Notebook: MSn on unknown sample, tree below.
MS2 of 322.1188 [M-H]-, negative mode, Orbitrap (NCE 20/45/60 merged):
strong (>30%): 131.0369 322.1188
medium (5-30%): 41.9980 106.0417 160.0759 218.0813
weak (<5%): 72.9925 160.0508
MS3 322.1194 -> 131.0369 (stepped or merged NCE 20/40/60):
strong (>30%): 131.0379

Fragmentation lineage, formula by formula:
C18H16N3O3- -(C10H11N2O2)-> C8H5NO-
Formula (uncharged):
C18H17N3O3
Deduced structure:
O(CC)c1ccc(CC(=O)Nc2cc(-c3cccnc3)no2)cc1
Which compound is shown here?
2-(4-ETHOXYPHENYL)-N-[3-(PYRIDIN-3-YL)-1,2-OXAZOL-5-YL]ACETAMIDE
